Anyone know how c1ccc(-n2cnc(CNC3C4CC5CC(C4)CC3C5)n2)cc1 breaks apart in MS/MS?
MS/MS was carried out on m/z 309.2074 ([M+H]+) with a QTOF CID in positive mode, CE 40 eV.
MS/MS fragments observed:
67.055   0.102 | 77.039   0.055 | 79.054   0.135 | 81.070   0.051 | 91.055   0.045 | 93.070   0.267 | 103.054   0.035 | 107.086   0.193 | 135.117   1.000 | 158.072   0.243 | 173.083   0.039 | 175.098   0.116 | 309.207   0.060
Ion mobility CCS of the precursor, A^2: 182.5
